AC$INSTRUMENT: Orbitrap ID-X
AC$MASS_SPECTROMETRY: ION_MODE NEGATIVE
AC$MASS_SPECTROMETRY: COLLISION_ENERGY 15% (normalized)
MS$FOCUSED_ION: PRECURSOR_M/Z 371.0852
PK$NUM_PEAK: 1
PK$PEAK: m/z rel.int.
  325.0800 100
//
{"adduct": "[M+HCOO]-", "neutral_mass": "326.0871", "candidate_formulas": "C13H18N4O2S2 (-0.4 ppm), C13H10N8O3 (-1.8 ppm), C7H15ClF4N6O2 (-3.4 ppm); 43 CHNOPSFCl formulas within 5 ppm", "formula": "C13H18N4O2S2", "precursor_ion": "C14H19N4O4S2-", "fragments": "325.0800 C13H17N4O2S2-", "smiles": "NS(=O)(=O)NCC1CCCN(c2nc3ccccc3s2)C1"}
